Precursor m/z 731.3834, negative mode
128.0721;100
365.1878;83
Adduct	[2M-H]-
Neutral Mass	366.1943
Formula	C22H26N2O3
Precursor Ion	C44H51N4O6-
Rdbe	11
Smiles	C1CC(C(=O)O)CCN1C(=O)NCCC(c1ccccc1)c1ccccc1
Name	1-[(3,3-diphenylpropyl)carbamoyl]piperidine-4-carboxylic acid
Instrument	Bruker timsTOF Pro 2
Collision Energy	stepped 20/40/60 eV
Ccs	272.1
